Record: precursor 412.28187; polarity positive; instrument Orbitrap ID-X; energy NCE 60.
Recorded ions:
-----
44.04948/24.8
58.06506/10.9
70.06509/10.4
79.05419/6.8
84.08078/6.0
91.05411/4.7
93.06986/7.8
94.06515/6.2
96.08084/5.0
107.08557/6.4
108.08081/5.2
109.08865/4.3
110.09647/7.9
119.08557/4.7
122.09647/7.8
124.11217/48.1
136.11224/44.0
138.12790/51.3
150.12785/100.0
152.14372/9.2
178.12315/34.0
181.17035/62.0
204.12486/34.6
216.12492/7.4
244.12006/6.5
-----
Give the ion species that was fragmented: [M+H]+
What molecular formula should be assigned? C22H33N7O
Structure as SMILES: Cc1cc(C)nc(-n2nc(C)cc2NC(=O)CN2CCCC3(CCN(C)CC3)C2)n1
